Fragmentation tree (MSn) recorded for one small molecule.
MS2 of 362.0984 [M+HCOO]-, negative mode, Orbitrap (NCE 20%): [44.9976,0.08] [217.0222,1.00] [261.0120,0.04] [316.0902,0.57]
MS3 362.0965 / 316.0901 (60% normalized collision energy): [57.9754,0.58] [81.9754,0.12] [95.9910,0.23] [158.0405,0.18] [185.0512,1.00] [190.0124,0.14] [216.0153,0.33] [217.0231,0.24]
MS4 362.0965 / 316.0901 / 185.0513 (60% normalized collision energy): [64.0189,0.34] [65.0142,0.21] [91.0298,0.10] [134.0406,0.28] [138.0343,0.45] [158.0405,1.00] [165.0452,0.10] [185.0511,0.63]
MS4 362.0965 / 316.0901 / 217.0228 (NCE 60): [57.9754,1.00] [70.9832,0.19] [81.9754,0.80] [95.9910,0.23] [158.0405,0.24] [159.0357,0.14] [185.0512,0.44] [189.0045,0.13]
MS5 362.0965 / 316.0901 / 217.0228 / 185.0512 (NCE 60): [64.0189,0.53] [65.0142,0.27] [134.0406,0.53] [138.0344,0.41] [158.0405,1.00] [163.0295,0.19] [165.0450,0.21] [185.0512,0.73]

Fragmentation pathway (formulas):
C17H17FN3O3S-, minus CH2O2 gives C16H15FN3OS-, minus C5H9NO gives C11H6FN2S-, minus S gives C11H6FN2-
1. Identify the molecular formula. C16H16FN3OS
2. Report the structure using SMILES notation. CC(C)(C)NC(=O)c1csc2nc(-c3ccc(F)cc3)cn12
